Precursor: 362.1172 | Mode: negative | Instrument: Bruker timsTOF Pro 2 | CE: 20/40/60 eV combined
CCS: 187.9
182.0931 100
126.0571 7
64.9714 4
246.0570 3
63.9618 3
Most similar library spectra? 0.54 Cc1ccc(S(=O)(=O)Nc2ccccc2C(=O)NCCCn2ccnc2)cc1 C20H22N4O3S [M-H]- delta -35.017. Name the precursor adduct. [M-H]-. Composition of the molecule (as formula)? C17H21N3O4S. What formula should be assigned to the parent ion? C17H20N3O4S-. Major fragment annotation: 182.0931 C8H12N3O2-, 126.0571 C6H8NO2-, 64.9714 HO2S-. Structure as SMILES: Cc1noc(C2CCC(CNS(=O)(=O)C3Cc4ccccc4C3)O2)n1.
